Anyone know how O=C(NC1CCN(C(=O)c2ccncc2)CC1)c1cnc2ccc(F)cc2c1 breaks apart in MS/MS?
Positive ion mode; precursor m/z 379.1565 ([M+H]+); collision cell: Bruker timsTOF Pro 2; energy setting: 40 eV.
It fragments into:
```
106.0292|13 "C6H4NO+"
135.0554|4 "C7H7N2O+"
146.0408|50 "C9H5FN+"
174.0353|100 "C10H5FNO+"
189.1028|5 "C11H13N2O+"
```
CCS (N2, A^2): 193.6
